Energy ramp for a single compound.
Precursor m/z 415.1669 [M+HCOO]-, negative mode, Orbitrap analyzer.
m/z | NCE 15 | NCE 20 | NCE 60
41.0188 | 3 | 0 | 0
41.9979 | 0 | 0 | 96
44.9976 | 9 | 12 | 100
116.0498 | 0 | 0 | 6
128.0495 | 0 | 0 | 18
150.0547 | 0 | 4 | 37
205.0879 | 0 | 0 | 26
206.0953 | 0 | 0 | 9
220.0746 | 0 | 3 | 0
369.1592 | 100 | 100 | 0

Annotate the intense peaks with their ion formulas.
369.1592 C24H21N2O2-; 150.0547 C8H8NO2-; 128.0495 C9H6N-; 41.9979 CNO-
Molecular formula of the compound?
C24H22N2O2
What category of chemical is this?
Organoheterocyclic compounds / Indoles and derivatives
Output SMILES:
COc1ccc(C(=O)NCC(c2ccccc2)c2c[nH]c3ccccc23)cc1
